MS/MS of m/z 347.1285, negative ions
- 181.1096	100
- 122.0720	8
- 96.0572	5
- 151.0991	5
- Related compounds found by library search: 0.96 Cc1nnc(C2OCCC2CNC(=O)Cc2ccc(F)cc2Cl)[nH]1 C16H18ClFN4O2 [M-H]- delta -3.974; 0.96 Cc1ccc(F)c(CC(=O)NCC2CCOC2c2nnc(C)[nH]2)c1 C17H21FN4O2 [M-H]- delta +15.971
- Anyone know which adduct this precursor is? [M-H]-
- Formula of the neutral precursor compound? C17H21ClN4O2
- SMILES: Cc1ccc(CC(=O)NCC2CCOC2c2nnc(C)[nH]2)c(Cl)c1
- Which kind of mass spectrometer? Bruker timsTOF Pro 2
- Collision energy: 40 eV
- CCS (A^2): 194.1
